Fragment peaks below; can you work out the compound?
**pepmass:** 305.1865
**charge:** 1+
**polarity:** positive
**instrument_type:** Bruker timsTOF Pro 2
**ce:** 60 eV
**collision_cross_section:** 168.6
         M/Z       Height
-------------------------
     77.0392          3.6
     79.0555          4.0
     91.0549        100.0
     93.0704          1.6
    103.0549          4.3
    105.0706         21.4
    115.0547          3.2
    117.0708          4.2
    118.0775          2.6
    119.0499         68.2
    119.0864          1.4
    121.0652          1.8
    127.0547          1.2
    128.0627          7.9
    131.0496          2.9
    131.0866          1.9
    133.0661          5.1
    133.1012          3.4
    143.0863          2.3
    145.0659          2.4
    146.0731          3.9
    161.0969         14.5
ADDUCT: [M+H]+
FORMULA: C17H24N2O3
SMILES: CC1OCCN(Cc2cccc3c2OC(C)(C)C3)C1C(N)=O
